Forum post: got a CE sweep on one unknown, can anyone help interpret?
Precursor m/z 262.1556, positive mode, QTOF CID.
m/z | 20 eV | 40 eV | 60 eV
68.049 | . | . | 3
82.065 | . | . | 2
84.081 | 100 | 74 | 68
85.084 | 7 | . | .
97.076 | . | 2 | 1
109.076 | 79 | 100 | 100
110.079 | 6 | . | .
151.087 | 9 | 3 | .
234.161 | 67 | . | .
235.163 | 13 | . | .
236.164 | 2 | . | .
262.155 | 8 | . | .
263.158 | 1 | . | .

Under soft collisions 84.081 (C5H10N+) leads; under hard collisions 109.076 (C6H9N2+) leads.
adduct: [M+H-H2O]+
fragments: 234.161 C13H20N3O+; 109.076 C6H9N2+; 84.081 C5H10N+
formula: C14H21N3O3
smiles: O=C(CC1CCOC1)Nc1cc(C2CCOCC2)[nH]n1
name: N-[5-(oxan-4-yl)-1H-pyrazol-3-yl]-2-(oxolan-3-yl)acetamide
